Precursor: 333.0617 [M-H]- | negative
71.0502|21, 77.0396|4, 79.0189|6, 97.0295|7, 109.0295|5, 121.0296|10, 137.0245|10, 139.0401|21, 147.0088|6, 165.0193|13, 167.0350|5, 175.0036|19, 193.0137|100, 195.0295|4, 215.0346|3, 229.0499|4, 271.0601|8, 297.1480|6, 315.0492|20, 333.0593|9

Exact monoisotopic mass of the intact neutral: 334.0689. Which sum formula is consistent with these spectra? C16H14O8. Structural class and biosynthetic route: Shikimates and Phenylpropanoids / Flavonoids. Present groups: ketone, phenol, alcohol, benzene ring. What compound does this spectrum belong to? Cedrin. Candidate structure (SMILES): Cc1c(O)cc2c(c1O)C(=O)C(O)C(c1cc(O)c(O)c(O)c1)O2. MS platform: Orbitrap ID-X. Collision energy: stepped or merged NCE 15/20/60.
